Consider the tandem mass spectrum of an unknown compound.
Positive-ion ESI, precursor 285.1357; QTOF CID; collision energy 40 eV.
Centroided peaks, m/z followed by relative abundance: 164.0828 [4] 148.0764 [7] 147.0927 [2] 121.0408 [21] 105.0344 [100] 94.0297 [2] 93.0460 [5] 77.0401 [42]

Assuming [M+H]+, what neutral mass results? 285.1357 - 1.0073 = 284.1284 Da.
Mass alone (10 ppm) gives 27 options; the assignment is C15H16N4O2, error +3.9 ppm, RDBE 10.
Product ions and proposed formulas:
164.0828 C8H10N3O+, loss of C7H7NO
148.0764 C9H10NO+, loss of C6H7N3O
121.0408 C6H5N2O+, loss of C9H12N2O
105.0344 C7H5O+, loss of C8H12N4O; benzoyl
93.0460 C5H5N2+, loss of C10H12N2O2
77.0401 C6H5+, loss of C9H12N4O2; phenyl
All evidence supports C15H16N4O2 with the connectivity Cc1ncncc1C(=O)NCCNC(=O)c1ccccc1.
